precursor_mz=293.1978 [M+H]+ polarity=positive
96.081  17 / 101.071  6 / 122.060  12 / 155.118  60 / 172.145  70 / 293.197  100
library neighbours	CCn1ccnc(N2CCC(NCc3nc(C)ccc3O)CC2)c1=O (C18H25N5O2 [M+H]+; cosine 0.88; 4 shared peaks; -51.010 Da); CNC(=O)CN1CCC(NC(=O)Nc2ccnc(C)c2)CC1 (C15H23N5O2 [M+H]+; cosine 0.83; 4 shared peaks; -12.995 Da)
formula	C15H24N4O2
groups	amide, secondary amine, tertiary amine, pyridine, piperidine
smiles	CNC(=O)CN1CCC(NCc2nc(C)ccc2O)CC1
instrument	Bruker timsTOF Pro 2
collision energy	20 eV
ccs	170.8
